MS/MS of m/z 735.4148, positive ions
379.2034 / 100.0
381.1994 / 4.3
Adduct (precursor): [2M+Na]+
So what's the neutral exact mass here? 356.2134
Provide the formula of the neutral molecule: C18H32N2O3S
MS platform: Bruker timsTOF Pro 2
Energy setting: 40 eV
Collision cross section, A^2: 256.4
